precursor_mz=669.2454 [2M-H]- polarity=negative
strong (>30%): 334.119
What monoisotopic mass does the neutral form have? 335.1270
What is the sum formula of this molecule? C19H17N3O3
Which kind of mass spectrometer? Bruker timsTOF Pro 2
Collision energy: 20 eV
CCS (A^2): 251.0
